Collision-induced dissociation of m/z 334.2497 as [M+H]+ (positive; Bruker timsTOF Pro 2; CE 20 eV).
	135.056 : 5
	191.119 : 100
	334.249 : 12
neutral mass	333.2416
candidate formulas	C12H31N9S (+0.3 ppm), C16H32FN3O3 (-1.0 ppm), C19H31N3O2 (+2.4 ppm), C17H36NO3P (-2.6 ppm); 11 CHNOPSFCl formulas within 10 ppm
formula	C19H31N3O2
fragments	191.119 C11H15N2O+, 135.056 C7H7N2O+
smiles	CCCOC1CCCN(C(=O)c2cnn(C(C)CC)c2C2CC2)C1
